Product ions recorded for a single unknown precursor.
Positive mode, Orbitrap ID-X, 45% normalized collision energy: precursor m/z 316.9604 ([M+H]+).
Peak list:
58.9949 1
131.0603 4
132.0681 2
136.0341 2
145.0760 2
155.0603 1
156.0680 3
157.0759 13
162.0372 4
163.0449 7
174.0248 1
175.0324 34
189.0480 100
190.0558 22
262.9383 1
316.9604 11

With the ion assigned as [M+H]+, the free molecule has mass 316.9604 - 1.0073 = 315.9531.
Elemental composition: C10H9IN2S, 0.0 ppm, RDBE 7.
Main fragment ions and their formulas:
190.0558 C10H10N2S+, loss of an iodine radical (I)
189.0480 C10H9N2S+, loss of hydrogen iodide (HI)
175.0324 C9H7N2S+, loss of CH3I
Substructures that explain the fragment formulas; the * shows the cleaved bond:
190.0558 *c1c(C)sc(C)c1-c1ccncn1
189.0480 *c1c(C)sc(C)c1-c1ccncn1
Assigned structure Cc1sc(C)c(-c2ccncn2)c1I; molecular formula C10H9IN2S.
